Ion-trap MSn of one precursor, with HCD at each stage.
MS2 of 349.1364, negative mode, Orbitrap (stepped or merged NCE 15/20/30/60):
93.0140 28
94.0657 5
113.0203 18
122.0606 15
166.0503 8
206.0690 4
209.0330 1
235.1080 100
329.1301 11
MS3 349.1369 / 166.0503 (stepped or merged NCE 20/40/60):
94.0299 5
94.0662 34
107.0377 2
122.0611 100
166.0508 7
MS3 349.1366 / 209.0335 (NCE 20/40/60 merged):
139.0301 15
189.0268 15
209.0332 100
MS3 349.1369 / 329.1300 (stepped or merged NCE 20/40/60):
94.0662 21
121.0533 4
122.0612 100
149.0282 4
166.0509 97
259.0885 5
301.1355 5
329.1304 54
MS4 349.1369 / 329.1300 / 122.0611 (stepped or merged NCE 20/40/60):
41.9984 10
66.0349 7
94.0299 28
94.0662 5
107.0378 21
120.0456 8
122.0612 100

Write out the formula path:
C18H19F2N2O3-, minus FH gives C18H18FN2O3-, minus C11H10FNO2 gives C7H8NO-
Question: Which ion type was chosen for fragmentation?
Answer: [M-H]-
Question: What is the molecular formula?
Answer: C18H20F2N2O3
Question: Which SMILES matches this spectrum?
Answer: CCc1cc(C(=O)NC(CC)C(O)c2c(F)cccc2F)cc(=O)[nH]1
